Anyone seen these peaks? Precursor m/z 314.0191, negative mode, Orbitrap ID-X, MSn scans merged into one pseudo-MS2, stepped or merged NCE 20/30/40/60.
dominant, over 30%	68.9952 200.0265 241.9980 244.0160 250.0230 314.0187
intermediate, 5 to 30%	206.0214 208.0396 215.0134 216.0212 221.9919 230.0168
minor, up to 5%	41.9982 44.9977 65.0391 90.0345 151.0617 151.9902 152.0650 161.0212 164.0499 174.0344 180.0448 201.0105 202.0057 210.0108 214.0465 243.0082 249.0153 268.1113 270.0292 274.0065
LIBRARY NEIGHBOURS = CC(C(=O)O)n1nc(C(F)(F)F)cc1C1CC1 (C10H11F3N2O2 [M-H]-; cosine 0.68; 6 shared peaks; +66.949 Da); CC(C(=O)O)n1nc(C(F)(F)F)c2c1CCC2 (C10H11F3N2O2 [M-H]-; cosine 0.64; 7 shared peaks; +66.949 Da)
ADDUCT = [M-H]-
CANDIDATE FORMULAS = C11H14N3O2PS2 (-0.4 ppm), C9H9N5O6S (-3.1 ppm), C7H14ClF4N3S2 (+3.2 ppm), C14H9ClF3NO2 (-3.2 ppm), C8H15FN3O3PS2 (-4.0 ppm); 43 CHNOPSFCl formulas within 5 ppm
FORMULA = C14H9ClF3NO2
FRAGMENTS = 250.0230 C13H7ClF2N-; 244.0160 C13H7ClNO2-; 241.9980 C11H4ClF3N-; 230.0168 C13H6ClFN-; 221.9919 C11H3ClF2N-; 216.0212 C12H7ClNO-; 200.0265 C12H7ClN-; 68.9952 CF3-
RDBE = 9
CLASS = Organoheterocyclic compounds / Benzoxazines
NP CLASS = Alkaloids > Tryptophan alkaloids
SMILES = O=C1Nc2ccc(Cl)cc2C(C#CC2CC2)(C(F)(F)F)O1
NAME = efavirenz
REPORTED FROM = Stachybotrys chartarum
